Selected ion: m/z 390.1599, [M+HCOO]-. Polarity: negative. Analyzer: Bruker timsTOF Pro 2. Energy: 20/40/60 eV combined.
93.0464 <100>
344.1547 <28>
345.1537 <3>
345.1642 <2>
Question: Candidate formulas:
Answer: C9H27N7O3S2 (+0.1 ppm), C11H26Cl2FN7 (+1.8 ppm), C17H23N5OS (-1.8 ppm); 48 CHNOPSFCl formulas within 10 ppm
Question: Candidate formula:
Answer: C17H23N5OS
Question: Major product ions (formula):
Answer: 344.1547 C17H22N5OS-; 93.0464 C5H5N2-
Question: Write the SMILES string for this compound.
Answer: Cc1nc(CN2CCC(CNC(=O)Nc3cccnc3)CC2)cs1
